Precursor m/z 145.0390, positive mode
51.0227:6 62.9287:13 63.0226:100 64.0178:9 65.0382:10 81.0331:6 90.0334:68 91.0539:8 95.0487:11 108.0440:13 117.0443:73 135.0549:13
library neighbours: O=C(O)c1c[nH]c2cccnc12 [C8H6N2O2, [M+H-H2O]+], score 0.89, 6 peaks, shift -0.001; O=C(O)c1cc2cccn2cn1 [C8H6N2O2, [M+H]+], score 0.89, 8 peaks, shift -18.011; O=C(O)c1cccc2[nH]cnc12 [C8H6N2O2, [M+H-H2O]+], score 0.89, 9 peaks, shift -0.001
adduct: [M+H-H2O]+
formula: C8H6N2O2
precursor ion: C8H5N2O+
instrument: Orbitrap ID-X
collision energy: 60% (normalized)
